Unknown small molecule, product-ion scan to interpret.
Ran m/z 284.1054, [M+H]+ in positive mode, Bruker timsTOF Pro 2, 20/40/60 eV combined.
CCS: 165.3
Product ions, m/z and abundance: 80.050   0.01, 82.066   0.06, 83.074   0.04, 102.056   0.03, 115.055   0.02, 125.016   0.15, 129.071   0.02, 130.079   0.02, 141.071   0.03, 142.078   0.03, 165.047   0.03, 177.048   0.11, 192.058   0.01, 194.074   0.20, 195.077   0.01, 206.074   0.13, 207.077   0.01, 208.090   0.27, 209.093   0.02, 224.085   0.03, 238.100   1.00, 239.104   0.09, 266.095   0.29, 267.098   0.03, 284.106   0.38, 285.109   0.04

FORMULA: C14H18ClNO3
SMILES: COCC(=O)N1CCC(O)(Cc2cccc(Cl)c2)C1
